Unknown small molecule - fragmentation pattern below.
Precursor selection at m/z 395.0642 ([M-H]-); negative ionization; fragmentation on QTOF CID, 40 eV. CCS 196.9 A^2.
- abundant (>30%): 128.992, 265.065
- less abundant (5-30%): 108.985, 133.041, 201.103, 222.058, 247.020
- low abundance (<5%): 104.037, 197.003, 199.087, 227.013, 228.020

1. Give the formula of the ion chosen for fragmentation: C18H17ClFN2O3S-
2. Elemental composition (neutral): C18H18ClFN2O3S
3. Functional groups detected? amide; sulfonamide; benzene ring; aryl fluoride; aryl chloride
4. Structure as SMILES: O=C(Nc1ccc(S(=O)(=O)NC2CCCC2)cc1)c1ccc(Cl)cc1F
